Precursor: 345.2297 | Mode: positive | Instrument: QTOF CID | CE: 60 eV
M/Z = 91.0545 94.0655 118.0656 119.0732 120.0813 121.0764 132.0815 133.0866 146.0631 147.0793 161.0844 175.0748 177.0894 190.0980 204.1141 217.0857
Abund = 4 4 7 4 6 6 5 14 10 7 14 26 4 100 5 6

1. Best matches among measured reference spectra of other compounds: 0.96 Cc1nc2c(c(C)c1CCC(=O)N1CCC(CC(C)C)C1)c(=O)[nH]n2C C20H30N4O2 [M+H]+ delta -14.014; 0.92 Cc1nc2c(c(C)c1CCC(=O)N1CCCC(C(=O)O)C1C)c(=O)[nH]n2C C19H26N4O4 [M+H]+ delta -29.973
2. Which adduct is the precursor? [M+H]+
3. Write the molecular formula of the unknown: C19H28N4O2
4. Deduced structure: Cc1nc2c(c(C)c1CCC(=O)N1CCCCC(C)C1)c(=O)[nH]n2C
